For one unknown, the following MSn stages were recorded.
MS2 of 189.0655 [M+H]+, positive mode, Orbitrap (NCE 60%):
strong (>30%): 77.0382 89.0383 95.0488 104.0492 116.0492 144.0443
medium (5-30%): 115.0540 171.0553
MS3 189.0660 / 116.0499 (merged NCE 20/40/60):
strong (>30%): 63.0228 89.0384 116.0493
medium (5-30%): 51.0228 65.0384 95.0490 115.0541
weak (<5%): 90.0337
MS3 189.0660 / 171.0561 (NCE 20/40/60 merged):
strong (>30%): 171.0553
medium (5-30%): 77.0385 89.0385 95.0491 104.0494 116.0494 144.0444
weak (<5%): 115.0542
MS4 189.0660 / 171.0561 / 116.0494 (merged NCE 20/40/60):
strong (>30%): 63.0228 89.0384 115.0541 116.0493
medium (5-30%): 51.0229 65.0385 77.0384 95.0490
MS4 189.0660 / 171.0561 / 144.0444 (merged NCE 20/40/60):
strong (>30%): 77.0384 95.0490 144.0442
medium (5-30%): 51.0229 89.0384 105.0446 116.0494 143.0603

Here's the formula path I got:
C10H9N2O2+, minus H2O gives C10H7N2O+, minus C2HNO gives C8H6N+
C10H9N2O2+, minus H2O gives C10H7N2O+, minus CHN gives C9H6NO+
{"formula": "C10H8N2O2", "smiles": "O=C(O)c1cn[nH]c1-c1ccccc1"}
